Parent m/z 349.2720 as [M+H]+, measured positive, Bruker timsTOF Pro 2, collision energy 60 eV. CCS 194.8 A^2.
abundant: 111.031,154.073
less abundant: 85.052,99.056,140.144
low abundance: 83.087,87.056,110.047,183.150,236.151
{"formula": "C18H32N6O", "smiles": "CCC1CCCCN1CCNC(=O)Nc1ncn(C2CCCCC2)n1"}
